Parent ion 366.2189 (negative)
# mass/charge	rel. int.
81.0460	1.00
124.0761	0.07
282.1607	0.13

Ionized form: [M-H]-
Top-ranked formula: C22H29N3O2
Structure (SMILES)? Cc1cc(C(=O)NCC2CCCC2c2ccccc2)n(C2CCOCC2)n1
MS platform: Bruker timsTOF Pro 2
Energy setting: 40 eV
Collision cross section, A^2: 197.7
